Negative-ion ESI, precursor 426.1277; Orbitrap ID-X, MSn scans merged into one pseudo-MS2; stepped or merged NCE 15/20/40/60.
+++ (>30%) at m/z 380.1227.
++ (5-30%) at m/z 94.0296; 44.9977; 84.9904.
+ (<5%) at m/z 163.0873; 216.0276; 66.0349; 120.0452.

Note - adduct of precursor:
[M+HCOO]-
Monoisotopic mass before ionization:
381.1300
Molecular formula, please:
C18H18F3N3O3
Substructure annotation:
amide; benzene ring; pyridine; morpholine; trifluoromethyl
Tentative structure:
O=C(NCc1ccc(OC(F)(F)F)cc1)c1cncc(N2CCOCC2)c1
